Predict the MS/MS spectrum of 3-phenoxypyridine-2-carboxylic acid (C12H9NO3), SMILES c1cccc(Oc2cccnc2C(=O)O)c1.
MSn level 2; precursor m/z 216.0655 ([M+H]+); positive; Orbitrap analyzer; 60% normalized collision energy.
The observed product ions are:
> 30 %: 115.0543. 5–30 %: 141.0575 [C10H7N+] / 142.0653 [C10H8N+] / 170.0603 [C11H8NO+] / 198.0551 [C12H8NO2+]. ≤ 5 %: 78.0338 [C5H4N+] / 96.0444 [C5H6NO+] / 116.0496 / 140.0496 [C10H6N+].
